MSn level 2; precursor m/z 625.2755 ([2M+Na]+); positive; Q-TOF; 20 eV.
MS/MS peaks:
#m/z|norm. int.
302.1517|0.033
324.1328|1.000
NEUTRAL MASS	301.1426
FORMULA	C16H19N3O3
FRAGMENTS	324.1328 C16H19N3NaO3+
RDBE	9
